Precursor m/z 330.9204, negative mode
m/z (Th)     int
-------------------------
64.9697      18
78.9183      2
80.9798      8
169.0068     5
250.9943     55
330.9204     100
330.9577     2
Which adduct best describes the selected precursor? [M-H]-. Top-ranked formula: C10H9BrN2O2S2. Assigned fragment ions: 250.9943 C10H7N2O2S2-; 169.0068 C6H5N2O2S-; 80.9798 C4HS-; 64.9697 HO2S-. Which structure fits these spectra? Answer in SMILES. O=S(=O)(NCc1cccnc1)c1ccc(Br)s1. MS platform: Orbitrap ID-X. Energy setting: NCE 20.
